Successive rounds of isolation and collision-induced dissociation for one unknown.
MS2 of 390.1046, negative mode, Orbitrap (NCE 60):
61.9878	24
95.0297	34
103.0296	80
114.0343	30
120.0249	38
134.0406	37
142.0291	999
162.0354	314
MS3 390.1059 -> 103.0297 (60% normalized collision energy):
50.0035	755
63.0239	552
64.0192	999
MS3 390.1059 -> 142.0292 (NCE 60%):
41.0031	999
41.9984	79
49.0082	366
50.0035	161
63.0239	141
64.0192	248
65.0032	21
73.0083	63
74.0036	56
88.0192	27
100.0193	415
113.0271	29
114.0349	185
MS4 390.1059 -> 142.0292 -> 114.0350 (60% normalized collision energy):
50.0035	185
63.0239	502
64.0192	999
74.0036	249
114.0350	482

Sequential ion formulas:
C22H14F2N3O2- -(C16H11F2NO2)-> C6H3N2-
C22H14F2N3O2- -(C13H10F2N2O)-> C9H4NO- -(CO)-> C8H4N-
Q: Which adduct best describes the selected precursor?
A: [M-H]-
Q: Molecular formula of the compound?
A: C22H15F2N3O2
Q: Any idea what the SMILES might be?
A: c12ccc(F)cc1c(C(=O)NC(c1cccc(F)c1)c1ccccn1)cc(=O)[nH]2
